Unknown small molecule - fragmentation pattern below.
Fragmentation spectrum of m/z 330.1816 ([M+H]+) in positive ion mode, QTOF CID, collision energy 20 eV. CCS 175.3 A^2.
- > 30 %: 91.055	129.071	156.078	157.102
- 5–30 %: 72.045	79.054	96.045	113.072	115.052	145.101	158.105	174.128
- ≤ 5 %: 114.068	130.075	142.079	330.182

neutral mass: 329.1739
precursor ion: C18H24N3O3+
fragments: 157.102 C12H13+, 156.078 C6H10N3O2+, 91.055 C7H7+
diagnostic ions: 91.055 = benzyl/tropylium
formula: C18H23N3O3
rdbe: 9
groups: alcohol, urea, benzene ring
smiles: Cc1noc(C)c1NC(=O)NC(c1ccccc1)C1(CO)CCC1
name: 3-(3,5-dimethyl-1,2-oxazol-4-yl)-1-{[1-(hydroxymethyl)cyclobutyl](phenyl)methyl}urea
